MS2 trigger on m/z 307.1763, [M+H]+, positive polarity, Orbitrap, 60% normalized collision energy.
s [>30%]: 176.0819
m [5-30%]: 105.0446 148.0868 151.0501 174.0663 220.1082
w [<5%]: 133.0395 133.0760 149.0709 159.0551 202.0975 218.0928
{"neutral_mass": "306.1692", "precursor_ion": "C15H23N4O3+", "formula": "C15H22N4O3", "groups": "alcohol, aniline nitrogen, urea, pyridine, morpholine", "smiles": "c1(NC(=O)N2CC(CO)C2)ccc(N2CCOCC2)nc1C"}
